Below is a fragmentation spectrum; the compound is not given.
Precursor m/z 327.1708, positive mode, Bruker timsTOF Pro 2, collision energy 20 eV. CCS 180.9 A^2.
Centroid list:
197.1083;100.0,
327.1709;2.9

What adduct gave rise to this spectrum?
[M+H]+
Monoisotopic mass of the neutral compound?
326.1630
Identify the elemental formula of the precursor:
C19H23N2O3+
Product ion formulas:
197.1083 C13H13N2+
Peak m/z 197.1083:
C13H13N2+
What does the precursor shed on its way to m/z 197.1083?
C6H10O3
Formula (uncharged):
C19H22N2O3
Rings/DBs:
10
Key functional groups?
ester, alcohol, benzene ring, pyrazole
Resolved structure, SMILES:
C1CCCC1(O)C(=O)OCc1nn(-c2ccccc2)c2c1CCC2
Library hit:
{1-phenyl-1H,4H,5H,6H-cyclopenta[c]pyrazol-3-yl}methyl 1-hydroxycyclopentane-1-carboxylate
